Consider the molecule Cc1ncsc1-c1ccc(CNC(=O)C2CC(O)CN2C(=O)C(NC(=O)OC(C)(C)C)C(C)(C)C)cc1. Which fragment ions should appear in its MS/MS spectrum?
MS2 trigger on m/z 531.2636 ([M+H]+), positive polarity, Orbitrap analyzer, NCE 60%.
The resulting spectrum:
Big peaks (over 30%): 86.060 [C4H8NO+]	188.053 [C11H10NS+]
Mid-size peaks (5 to 30%): 68.049 [C4H6N+]	86.096 [C5H12N+]	205.080 [C11H13N2S+]
Small peaks (up to 5%): 114.055 [C5H8NO2+]	318.128
